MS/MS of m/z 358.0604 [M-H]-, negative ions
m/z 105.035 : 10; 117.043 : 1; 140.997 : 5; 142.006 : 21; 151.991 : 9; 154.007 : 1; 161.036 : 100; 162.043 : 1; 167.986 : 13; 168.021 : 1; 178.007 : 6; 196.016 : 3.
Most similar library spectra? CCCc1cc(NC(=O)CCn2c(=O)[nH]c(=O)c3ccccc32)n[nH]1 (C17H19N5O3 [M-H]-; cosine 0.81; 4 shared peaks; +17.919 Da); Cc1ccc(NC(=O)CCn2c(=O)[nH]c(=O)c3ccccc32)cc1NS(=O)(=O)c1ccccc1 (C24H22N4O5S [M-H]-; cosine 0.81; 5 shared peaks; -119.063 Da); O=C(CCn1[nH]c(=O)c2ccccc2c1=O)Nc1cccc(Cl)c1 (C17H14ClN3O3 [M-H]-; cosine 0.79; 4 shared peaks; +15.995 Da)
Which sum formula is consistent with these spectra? C17H14ClN3O4
Fragment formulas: 178.007 C9H5ClNO-; 167.986 C7H3ClNO2-; 161.036 C8H5N2O2-; 151.991 C7H3ClNO-; 142.006 C6H5ClNO-
Structure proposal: O=C(CCn1[nH]c(=O)c2ccccc2c1=O)Nc1cccc(Cl)c1O
Instrument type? Bruker timsTOF Pro 2
Collision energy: 60 eV
CCS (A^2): 178.3
